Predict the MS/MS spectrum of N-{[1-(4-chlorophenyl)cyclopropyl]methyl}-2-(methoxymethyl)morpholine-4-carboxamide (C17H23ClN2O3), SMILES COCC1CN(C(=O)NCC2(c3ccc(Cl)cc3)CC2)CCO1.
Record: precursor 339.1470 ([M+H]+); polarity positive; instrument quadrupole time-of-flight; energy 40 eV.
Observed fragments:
70.065 / 5% C4H8N+; 72.081 / 7% C4H10N+; 74.060 / 57% C3H8NO+; 82.065 / 12% C5H8N+; 98.061 / 19% C5H8NO+; 100.076 / 100% C5H10NO+; 102.056 / 36% C4H8NO2+; 114.056 / 21% C5H8NO2+; 116.071 / 9% C5H10NO2+; 125.016 / 8% C7H6Cl+; 126.056 / 10% C6H8NO2+; 129.071 / 12% C10H9+; 130.078 / 20% C10H10+; 132.103 / 100% C6H14NO2+; 137.016 / 13% C8H6Cl+; 165.047 / 7% C10H10Cl+
CCS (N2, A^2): 173.3
